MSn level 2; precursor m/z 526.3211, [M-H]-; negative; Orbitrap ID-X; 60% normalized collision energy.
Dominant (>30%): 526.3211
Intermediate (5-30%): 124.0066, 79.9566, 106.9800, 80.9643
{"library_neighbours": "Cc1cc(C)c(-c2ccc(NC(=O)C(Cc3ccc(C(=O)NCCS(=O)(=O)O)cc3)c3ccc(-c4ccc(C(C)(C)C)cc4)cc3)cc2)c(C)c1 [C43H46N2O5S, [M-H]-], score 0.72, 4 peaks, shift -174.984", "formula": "C28H49NO6S", "diagnostic_ions": "124.0066 = taurine, 79.9566 = SO3 radical anion", "smiles": "C1(C(C)CCC(=O)NCCS(=O)(=O)O)CCC2C3C(O)C(CC)C4CC(O)CCC4(C)C3CCC12C", "name": "Tauro-Obeticholic acid"}
